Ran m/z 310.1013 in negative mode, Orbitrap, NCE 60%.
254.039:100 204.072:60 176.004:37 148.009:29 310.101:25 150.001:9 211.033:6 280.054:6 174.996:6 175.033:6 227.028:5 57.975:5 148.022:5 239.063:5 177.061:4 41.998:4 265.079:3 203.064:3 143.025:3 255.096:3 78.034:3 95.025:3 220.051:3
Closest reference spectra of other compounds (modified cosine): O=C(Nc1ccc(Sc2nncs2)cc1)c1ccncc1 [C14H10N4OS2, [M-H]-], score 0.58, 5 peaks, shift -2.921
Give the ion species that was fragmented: [M-H]-
Which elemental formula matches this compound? C17H17N3OS
MS2 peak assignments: 254.039 C13H8N3OS-; 211.033 C12H7N2S-; 204.072 C11H12N2S-; 176.004 C8H4N2OS-; 148.009 C7H4N2S-
Structurally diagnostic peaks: 41.998 = cyanate
Which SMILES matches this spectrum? CCC1CCc2c(sc(NC(=O)c3ccncc3)c2C#N)C1
Compound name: N-(3-cyano-6-ethyl-4,5,6,7-tetrahydro-1-benzothiophen-2-yl)pyridine-4-carboxamide
